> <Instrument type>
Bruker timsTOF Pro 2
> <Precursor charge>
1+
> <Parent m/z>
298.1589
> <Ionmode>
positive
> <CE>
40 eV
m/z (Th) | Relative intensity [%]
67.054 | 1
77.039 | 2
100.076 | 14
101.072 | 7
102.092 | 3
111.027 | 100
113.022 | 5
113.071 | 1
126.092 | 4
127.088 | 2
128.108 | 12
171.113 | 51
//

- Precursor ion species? [M+H]+
- Proposed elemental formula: C14H23N3O2S
- Tentative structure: Cc1ccsc1CNC(=O)NCCCN1CCOCC1
